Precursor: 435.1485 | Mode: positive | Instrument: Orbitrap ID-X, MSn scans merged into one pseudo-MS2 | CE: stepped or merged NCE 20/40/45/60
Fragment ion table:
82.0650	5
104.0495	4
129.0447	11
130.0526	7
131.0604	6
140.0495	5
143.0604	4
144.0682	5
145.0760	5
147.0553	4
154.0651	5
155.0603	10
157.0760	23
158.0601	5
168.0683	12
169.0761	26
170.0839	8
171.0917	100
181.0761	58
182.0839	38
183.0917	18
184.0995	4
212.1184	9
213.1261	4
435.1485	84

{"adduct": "[M+H]+", "formula": "C23H22N4O3S", "smiles": "Cc1nc(-c2ccc(S(=O)(=O)N3CCC(c4ccc5cccnc5n4)CC3)cc2)co1"}
